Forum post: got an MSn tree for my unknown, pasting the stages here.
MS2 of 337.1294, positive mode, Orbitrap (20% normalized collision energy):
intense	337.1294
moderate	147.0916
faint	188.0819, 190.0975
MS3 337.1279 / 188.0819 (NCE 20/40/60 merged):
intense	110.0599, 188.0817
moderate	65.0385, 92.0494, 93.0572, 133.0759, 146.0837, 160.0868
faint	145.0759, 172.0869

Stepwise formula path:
C18H17N4O3+, minus C8H7NO2 gives C10H10N3O+
1. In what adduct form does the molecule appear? [M+H]+
2. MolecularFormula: C18H16N4O3
3. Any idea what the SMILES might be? Cc1ccn2c(C(=O)NN=Cc3ccc4c(c3)OCO4)c(C)nc2c1
